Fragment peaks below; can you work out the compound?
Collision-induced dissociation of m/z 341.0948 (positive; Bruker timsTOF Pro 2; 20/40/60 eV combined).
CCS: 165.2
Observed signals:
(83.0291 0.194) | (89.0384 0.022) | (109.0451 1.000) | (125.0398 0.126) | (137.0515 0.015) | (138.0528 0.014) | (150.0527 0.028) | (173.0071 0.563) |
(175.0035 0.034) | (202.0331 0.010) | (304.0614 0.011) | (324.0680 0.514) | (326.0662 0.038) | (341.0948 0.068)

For [M+H]+ the neutral molecule weighs 341.0948 - 1.0073 = 340.0875.
Candidate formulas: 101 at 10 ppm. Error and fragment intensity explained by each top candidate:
C16H18F2N2S2 -1.2 ppm, 99%
C13H16F4N2O2S +1.9 ppm, 99%
C11H13FN8O2S +2.7 ppm, 99%
Fragment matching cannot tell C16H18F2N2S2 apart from C13H16F4N2O2S; the correct formula is C13H16F4N2O2S (+1.9 ppm, RDBE 5).
How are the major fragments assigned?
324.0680 C13H14F4NO2S+, loss of ammonia (H3N)
173.0071 C7H6FO2S+, loss of C6H11F3N2
109.0451 C7H6F+, loss of C6H11F3N2O2S; fluorobenzyl
Substructure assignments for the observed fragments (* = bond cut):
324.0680 *C1CCC(C(F)(F)F)N(S(=O)(=O)c2cccc(C)c2F)C1
173.0071 *S(=O)(=O)c1cccc(C)c1F
109.0451 *c1cccc(C)c1F
The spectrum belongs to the C13H16F4N2O2S compound Cc1cccc(S(=O)(=O)N2CC(N)CCC2C(F)(F)F)c1F.
